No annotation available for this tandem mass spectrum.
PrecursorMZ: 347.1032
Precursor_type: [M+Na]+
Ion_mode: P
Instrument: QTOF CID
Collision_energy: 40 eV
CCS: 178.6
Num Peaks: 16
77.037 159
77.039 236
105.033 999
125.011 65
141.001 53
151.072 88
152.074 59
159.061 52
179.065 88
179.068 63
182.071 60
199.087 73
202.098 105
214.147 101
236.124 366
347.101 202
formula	C15H20N2O4S
smiles	CC(=O)N1CCCN(S(=O)(=O)c2ccc3c(c2)CCO3)CC1
